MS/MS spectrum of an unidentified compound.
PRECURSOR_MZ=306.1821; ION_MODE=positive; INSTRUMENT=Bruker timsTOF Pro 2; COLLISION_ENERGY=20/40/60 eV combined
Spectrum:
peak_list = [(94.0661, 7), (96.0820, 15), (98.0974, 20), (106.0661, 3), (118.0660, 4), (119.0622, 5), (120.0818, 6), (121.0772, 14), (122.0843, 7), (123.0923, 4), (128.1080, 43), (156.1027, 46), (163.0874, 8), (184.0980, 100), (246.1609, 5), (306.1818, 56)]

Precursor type [M+H]+; M(neutral) = 306.1821 - 1.0073 = 305.1748 Da.
Within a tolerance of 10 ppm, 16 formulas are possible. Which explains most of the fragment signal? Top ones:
C9H23N9OS +0.6 ppm, 92%
C13H24FN3O4 -0.9 ppm, 88%
C16H23N3O3 +2.9 ppm, 100%
C10H24N7O2P +6.3 ppm, 96%
C9H20FN9O2 +7.9 ppm, 96%
The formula C16H23N3O3 best accounts for the observed fragments, at +2.9 ppm and RDBE 7.
Key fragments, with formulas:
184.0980 C9H14NO3+, loss of C7H10N2
163.0874 C9H11N2O+, loss of C7H13NO2
156.1027 C8H14NO2+, loss of C8H10N2O
128.1080 C7H14NO+, loss of C9H10N2O2
121.0772 C7H9N2+, loss of C9H15NO3
98.0974 C6H12N+, loss of C10H12N2O3
96.0820 C6H10N+, loss of C10H14N2O3
ID: COC1CCCCN(CC(=O)NCc2ccncc2C)C1=O  FORMULA: C16H23N3O3
